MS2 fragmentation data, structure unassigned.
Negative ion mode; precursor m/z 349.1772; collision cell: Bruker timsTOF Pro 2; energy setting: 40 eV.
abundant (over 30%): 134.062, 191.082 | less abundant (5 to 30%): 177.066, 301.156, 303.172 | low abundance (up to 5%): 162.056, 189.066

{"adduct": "[M+HCOO]-", "formula": "C17H24N2O3", "groups": "amide, alcohol, benzene ring", "smiles": "CNC(=O)c1cccc(C(=O)NCC(O)C2CCCCC2)c1"}
